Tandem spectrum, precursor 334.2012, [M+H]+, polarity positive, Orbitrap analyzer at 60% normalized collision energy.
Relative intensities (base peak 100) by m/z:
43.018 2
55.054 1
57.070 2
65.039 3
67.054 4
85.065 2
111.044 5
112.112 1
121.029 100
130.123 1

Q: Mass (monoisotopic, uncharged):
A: 333.1940
Q: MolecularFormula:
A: C19H27NO4
Q: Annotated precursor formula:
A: C19H28NO4+
Q: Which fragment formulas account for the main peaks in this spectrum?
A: 121.029 C7H5O2+, 111.044 C6H7O2+, 67.054 C5H7+, 65.039 C5H5+
Q: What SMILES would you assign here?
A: CC1(CO)CCCN(C(=O)c2ccc(OC3CCOCC3)cc2)C1
